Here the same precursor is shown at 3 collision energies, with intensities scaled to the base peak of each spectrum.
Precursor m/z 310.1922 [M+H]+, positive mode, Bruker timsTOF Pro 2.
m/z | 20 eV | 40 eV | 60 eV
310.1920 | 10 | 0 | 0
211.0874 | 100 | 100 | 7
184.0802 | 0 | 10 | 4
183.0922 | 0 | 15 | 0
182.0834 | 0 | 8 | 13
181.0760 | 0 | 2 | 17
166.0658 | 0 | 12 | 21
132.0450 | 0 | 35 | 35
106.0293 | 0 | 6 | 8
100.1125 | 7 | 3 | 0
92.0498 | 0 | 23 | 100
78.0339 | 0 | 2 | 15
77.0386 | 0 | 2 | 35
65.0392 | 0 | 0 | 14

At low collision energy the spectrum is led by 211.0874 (C13H11N2O+); at high energy, 92.0498 (C6H6N+) takes over.
Q: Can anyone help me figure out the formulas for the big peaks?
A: 211.0874 C13H11N2O+, 183.0922 C12H11N2+, 182.0834 C12H10N2+, 181.0760 C12H9N2+, 166.0658 C12H8N+, 132.0450 C8H6NO+, 92.0498 C6H6N+, 78.0339 C5H4N+
Q: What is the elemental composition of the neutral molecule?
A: C19H23N3O
Q: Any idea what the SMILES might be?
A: c1ccc(C(=O)N(C)C2CCCC2)c(NCc2cccnc2)c1
